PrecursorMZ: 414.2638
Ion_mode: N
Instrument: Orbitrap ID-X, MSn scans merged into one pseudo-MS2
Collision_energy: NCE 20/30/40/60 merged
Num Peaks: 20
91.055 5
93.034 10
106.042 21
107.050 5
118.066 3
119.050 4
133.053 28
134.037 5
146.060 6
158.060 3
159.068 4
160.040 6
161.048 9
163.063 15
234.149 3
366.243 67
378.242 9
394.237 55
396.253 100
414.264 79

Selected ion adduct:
[M-H]-
Formula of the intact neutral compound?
C25H37NO4
Resolved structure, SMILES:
OCc1cc(C(O)CNCCCCCCOCCCCc2ccccc2)ccc1O
Exam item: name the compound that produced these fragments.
salmeterol
